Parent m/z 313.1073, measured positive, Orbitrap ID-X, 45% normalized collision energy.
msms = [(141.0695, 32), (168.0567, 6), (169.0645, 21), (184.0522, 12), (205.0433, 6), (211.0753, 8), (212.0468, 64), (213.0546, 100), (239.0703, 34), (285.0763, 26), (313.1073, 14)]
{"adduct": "[M+H]+", "formula": "C18H16O5", "neutral_losses": "C2H4 (ethylene) to 285.0763", "groups": "ester, benzene ring", "smiles": "CCOC(=O)C(C)Oc1ccc2c(c1)oc(=O)c1ccccc12", "name": "ethyl 2-(6-oxobenzo[c]chromen-3-yl)oxypropanoate"}
